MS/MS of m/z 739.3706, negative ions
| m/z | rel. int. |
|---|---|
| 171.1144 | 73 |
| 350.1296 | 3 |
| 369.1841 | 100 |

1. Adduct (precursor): [2M-H]-
2. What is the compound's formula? C21H26N2O4
3. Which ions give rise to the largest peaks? 171.1144 C8H15N2O2-
4. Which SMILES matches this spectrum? COc1ccc2cccc(CC(=O)N3CCC(N(C)CC(=O)O)CC3)c2c1
5. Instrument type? Bruker timsTOF Pro 2
6. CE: 20/40/60 eV combined
7. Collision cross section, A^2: 264.4
